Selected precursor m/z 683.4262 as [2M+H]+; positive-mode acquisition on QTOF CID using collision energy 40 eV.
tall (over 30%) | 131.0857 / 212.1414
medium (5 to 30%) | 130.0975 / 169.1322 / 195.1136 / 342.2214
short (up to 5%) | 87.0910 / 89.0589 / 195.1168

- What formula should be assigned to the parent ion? C40H55N6O4+
- Major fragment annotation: 212.1414 C10H18N3O2+, 195.1136 C10H15N2O2+, 169.1322 C9H17N2O+, 131.0857 C10H11+, 130.0975 C5H12N3O+
- Any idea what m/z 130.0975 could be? C5H12N3O+
- Elemental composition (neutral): C20H27N3O2
- Double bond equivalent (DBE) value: 9
- Suggested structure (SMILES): CC1Cc2ccccc2C1NC(=O)N1CCN(C(=O)C2CCC2)CC1
